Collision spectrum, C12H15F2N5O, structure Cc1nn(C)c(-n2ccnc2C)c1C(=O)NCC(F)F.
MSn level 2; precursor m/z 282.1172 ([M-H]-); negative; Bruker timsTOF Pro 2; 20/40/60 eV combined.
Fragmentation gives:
78.0354 7 C5H4N-
80.0518 56
81.0466 100
106.0425 13
108.0553 6 C5H6N3-
132.0566 7 C7H6N3-
134.0713 28 C7H8N3-
134.0756 5
160.0739 15
175.0985 72 C9H11N4-
175.1023 26
242.1018 53
282.1160 18 C12H14F2N5O-
